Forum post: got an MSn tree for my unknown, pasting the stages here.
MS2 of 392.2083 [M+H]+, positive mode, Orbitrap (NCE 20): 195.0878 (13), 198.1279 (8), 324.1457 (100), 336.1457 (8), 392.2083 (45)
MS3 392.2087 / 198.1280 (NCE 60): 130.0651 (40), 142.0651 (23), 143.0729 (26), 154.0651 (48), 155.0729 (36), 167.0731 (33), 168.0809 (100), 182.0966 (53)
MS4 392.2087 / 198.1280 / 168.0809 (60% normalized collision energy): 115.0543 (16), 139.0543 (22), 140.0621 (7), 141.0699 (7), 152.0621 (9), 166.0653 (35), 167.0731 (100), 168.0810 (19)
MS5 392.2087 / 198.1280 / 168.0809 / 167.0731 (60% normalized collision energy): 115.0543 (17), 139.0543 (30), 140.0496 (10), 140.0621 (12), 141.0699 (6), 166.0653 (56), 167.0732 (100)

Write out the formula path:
C22H26N5O2+, minus C8H10N4O2 gives C14H16N+, minus C2H6 gives C12H10N+, minus H gives C12H9N+
1. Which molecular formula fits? C22H25N5O2
2. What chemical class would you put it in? Pyrroloindoles
3. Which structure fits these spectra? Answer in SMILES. C=CC(C)(C)C12CC3C(=O)NC(Cc4cnc[nH]4)C(=O)N3C1Nc1ccccc12
4. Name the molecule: 3,12-Dihydroroquefortine
5. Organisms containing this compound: Penicillium roqueforti, Penicillium hirsutum
